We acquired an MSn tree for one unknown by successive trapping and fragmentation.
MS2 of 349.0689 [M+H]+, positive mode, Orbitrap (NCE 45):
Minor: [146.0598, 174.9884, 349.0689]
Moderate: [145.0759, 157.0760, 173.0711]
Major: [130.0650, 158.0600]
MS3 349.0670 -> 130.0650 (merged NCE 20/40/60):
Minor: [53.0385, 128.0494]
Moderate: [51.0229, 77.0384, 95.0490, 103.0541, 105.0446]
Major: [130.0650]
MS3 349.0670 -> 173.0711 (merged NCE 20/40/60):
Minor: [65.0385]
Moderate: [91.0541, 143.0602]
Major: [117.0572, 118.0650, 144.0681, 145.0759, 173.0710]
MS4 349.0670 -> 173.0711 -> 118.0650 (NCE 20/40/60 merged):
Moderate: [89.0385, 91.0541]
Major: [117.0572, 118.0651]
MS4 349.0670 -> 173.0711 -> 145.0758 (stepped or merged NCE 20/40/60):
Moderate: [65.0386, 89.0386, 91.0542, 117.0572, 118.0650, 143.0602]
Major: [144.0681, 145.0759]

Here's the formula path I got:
C16H17N2O3S2+ -(C7H9NO3S2)-> C9H8N+
C16H17N2O3S2+ -(C6H8O2S2)-> C10H9N2O+ -(C2HNO)-> C8H8N+
C16H17N2O3S2+ -(C6H8O2S2)-> C10H9N2O+ -(CO)-> C9H9N2+
FORMULA: C16H16N2O3S2
SMILES: CCc1ccc(S(=O)(=O)NCc2cccnc2-c2ccco2)s1
